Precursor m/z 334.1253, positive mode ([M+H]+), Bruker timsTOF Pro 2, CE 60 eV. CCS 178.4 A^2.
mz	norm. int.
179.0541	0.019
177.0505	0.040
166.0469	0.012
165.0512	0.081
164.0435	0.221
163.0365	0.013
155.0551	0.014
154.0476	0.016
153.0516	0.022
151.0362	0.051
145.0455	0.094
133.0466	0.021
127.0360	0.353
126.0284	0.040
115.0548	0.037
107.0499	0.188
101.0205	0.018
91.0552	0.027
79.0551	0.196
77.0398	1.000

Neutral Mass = 333.1176
Candidate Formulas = C18H17F2NO3 (+1.1 ppm), C11H25FNO5PS (+1.5 ppm), C13H20FN3O4S (+6.5 ppm), C10H18F3N3O6 (+9.8 ppm); 63 CHNOPSFCl formulas within 10 ppm
Formula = C18H17F2NO3
Fragments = 165.0512 C10H7F2+; 164.0435 C10H6F2+; 127.0360 C7H5F2+
Smiles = O=C(COc1ccccc1)N1CC(O)CC1c1ccc(F)c(F)c1
